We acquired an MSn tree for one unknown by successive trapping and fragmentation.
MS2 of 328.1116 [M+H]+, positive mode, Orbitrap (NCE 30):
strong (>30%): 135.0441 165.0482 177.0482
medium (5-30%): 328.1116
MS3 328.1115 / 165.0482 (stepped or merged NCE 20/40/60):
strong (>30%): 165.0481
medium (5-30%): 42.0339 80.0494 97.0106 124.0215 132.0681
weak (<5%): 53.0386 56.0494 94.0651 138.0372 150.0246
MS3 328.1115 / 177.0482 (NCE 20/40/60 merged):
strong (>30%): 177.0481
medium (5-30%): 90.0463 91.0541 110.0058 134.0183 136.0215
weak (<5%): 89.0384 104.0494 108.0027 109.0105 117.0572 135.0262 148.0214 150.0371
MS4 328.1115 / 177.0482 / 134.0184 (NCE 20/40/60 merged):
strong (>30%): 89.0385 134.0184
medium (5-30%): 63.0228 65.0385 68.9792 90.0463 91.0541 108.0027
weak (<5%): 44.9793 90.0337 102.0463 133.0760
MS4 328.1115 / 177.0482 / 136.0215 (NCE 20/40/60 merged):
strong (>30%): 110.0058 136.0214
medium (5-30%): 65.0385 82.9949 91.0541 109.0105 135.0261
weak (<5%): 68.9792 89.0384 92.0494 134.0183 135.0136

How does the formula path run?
C17H18N3O2S+, minus C9H9NO2 gives C8H9N2S+
C17H18N3O2S+, minus C8H9NO2 gives C9H9N2S+, minus CH3N2 gives C8H6S+
C17H18N3O2S+, minus C8H9NO2 gives C9H9N2S+, minus C2H3N gives C7H6NS+
Question: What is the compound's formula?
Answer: C17H17N3O2S
Question: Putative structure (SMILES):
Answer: COc1ccccc1C(=O)NCc1cc(-c2cccs2)nn1C
